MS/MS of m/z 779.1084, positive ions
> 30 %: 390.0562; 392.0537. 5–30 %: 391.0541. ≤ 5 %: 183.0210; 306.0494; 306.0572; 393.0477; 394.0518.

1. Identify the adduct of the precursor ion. [2M+H]+
2. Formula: C19H16ClNO4S
3. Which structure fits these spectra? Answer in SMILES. O=C(c1cc(Cl)c2c(c1)OCCO2)N(Cc1ccco1)Cc1cccs1
4. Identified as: 8-chloro-N-[(furan-2-yl)methyl]-N-[(thiophen-2-yl)methyl]-2,3-dihydro-1,4-benzodioxine-6-carboxamide
5. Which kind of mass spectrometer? Bruker timsTOF Pro 2
6. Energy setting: 20 eV
7. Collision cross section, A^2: 266.1
